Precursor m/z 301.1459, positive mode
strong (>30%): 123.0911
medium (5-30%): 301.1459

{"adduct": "[M+H]+", "candidate_formulas": "C16H17FN4O (-0.1 ppm), C8H21FN6O3S (+2.1 ppm), C15H21FO5 (+4.4 ppm); 15 CHNOPSFCl formulas within 5 ppm", "formula": "C16H17FN4O", "fragments": "123.0911 C7H11N2+", "smiles": "Cc1cc(C)n(C(C)c2nc(-c3ccc(F)c(C)c3)no2)n1", "instrument": "Orbitrap ID-X", "collision_energy": "20% (normalized)"}
